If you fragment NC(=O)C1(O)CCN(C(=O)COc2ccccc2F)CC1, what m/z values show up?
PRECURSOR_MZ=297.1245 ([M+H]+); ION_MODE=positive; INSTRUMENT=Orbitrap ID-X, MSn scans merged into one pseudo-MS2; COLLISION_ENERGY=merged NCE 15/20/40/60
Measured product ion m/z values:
big peaks (> 30 %): 297.125 [C14H18FN2O4+] | mid-size peaks (5–30 %): 252.103 [C13H15FNO3+], 97.045 [C6H6F+], 109.076 [C6H9N2+], 170.061 [C8H9FNO2+], 98.060 [C5H8NO+], 125.040 [C7H6FO+], 100.039 [C4H6NO2+]
